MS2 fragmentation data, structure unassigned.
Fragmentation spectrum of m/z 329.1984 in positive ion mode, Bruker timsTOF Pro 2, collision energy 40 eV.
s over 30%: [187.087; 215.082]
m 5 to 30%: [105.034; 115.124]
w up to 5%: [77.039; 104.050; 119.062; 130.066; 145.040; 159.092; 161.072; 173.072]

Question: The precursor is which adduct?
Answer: [M+H]+
Question: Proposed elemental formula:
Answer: C18H24N4O2
Question: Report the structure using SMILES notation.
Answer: c1ccccc1-c1nnc(CCCC(=O)N2CCN(C)CC2C)o1
